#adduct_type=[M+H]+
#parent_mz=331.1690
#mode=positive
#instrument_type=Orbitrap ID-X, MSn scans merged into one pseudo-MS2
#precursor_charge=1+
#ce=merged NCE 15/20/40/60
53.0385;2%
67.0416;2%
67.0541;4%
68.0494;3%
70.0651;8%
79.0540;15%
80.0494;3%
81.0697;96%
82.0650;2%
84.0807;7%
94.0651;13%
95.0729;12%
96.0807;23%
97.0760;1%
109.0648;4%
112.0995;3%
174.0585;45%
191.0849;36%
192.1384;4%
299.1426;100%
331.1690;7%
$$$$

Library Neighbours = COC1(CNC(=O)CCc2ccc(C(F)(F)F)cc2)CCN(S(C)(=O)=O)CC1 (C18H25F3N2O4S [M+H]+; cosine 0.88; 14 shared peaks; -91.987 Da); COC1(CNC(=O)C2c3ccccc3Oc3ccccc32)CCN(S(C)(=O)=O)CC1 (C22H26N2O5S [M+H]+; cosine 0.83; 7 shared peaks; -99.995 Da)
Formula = C15H26N2O4S
Fragments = 299.1426 C14H23N2O3S+; 174.0585 C7H12NO2S+; 81.0697 C6H9+
Groups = amide, methoxy, sulfonamide, piperidine
Smiles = COC1(CNC(=O)C2CC=CCC2)CCN(S(C)(=O)=O)CC1
